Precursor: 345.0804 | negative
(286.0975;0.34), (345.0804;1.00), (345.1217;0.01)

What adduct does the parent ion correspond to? [M-H]-. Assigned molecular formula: C19H14N4OS. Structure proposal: Cc1ccccc1-c1cc(C(=O)Nc2nncs2)c2ccccc2n1. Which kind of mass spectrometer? Orbitrap ID-X. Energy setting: 20% (normalized).
